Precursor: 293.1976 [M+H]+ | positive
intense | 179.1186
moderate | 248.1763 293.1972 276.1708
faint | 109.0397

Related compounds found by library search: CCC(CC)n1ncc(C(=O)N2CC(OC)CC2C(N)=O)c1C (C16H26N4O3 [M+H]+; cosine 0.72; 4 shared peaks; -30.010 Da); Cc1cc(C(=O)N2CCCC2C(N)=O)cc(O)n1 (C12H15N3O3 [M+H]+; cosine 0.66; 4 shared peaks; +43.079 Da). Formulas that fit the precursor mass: C15H24N4O2 (+1.4 ppm), C13H29N2O3P (-4.3 ppm), C14H29ClN2O2 (-4.9 ppm); 10 CHNOPSFCl formulas within 10 ppm. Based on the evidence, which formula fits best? C15H24N4O2. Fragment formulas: 276.1708 C15H22N3O2+, 248.1763 C14H22N3O+, 179.1186 C10H15N2O+. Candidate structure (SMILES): Cc1c(C(=O)N2CCCC2C(N)=O)cnn1CCC(C)C. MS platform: Bruker timsTOF Pro 2. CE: 20 eV. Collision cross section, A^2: 174.1.
